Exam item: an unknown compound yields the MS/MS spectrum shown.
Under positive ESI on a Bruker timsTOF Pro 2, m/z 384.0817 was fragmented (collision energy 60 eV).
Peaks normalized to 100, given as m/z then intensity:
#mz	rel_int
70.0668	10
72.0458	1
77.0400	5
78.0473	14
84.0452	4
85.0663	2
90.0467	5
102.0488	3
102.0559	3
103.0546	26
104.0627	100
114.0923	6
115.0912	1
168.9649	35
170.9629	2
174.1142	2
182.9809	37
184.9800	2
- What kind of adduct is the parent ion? [M+H]+
- MolecularFormula: C17H22BrNO4
- Substructures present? carboxylic acid, amide, benzene ring, aryl bromide
- Structure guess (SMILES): O=C(O)CCN(C(=O)CCc1ccccc1Br)C1CCOCC1
